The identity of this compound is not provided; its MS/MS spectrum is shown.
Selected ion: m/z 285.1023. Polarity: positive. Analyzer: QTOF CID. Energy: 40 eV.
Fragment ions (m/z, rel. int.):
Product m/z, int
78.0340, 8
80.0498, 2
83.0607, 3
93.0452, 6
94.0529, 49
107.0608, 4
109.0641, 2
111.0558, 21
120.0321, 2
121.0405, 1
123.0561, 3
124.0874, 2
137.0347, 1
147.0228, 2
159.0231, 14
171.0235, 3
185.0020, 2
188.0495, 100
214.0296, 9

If [M+H]+ is correct, the neutral compound is 285.1023 - 1.0073 = 284.0950 Da.
32 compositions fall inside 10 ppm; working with C11H16N4O3S (+2.5 ppm; RDBE 6).
Interpreting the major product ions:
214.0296 C7H8N3O3S+, loss of C4H9N
188.0495 C6H10N3O2S+, loss of C5H7NO
159.0231 C5H7N2O2S+, loss of C6H10N2O
111.0558 C5H7N2O+, loss of C6H10N2O2S
94.0529 C5H6N2+, loss of C6H11N2O3S
93.0452 C5H5N2+, loss of C6H12N2O3S
78.0340 C5H4N+, loss of C6H13N3O3S
ID: CNS(=O)(=O)c1ccc(NC(=O)NC2CCC2)nc1  FORMULA: C11H16N4O3S
